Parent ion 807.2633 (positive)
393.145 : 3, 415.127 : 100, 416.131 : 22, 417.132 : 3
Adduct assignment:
[2M+Na]+
Neutral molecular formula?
C22H20N2O5
Key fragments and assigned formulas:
415.127 C22H20N2NaO5+
MS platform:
Bruker timsTOF Pro 2
Energy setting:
40 eV
CCS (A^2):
284.4
